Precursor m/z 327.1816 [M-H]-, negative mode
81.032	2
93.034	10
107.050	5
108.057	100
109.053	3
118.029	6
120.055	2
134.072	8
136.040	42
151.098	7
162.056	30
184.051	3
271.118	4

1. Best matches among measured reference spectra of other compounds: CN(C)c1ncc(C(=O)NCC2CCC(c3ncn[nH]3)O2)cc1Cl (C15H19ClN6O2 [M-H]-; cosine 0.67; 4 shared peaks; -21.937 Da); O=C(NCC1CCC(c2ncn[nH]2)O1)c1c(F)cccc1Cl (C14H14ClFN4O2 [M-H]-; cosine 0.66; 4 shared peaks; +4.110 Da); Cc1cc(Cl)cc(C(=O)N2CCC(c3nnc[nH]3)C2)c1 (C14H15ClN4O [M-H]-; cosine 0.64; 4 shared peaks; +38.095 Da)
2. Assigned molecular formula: C18H24N4O2
3. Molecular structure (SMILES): CCC(C)Oc1ccccc1C(=O)N1CCN(c2ncc[nH]2)CC1
4. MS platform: Bruker timsTOF Pro 2
5. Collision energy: 40 eV
6. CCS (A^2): 183.7
